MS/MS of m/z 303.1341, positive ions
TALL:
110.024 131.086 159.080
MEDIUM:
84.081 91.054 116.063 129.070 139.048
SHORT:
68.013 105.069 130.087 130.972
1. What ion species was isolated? [M+H]+
2. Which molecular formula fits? C16H18N2O4
3. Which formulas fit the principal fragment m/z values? 159.080 C11H11O+, 131.086 C10H11+, 110.024 C5H4NO2+
4. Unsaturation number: 9
5. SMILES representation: Cc1cccc(CC(CNC(=O)c2ncoc2C)C(=O)O)c1
6. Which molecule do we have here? 3-[(5-methyl-1,3-oxazol-4-yl)formamido]-2-[(3-methylphenyl)methyl]propanoic acid
7. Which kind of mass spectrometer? Bruker timsTOF Pro 2
8. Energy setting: 40 eV
9. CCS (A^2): 166.5
